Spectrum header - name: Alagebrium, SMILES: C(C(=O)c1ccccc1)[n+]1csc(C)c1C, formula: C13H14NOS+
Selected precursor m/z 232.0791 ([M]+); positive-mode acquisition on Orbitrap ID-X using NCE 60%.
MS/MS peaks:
# m/z|RA
91.054|100
68.049|17
127.045|13
65.038|5
86.018|4
105.033|3
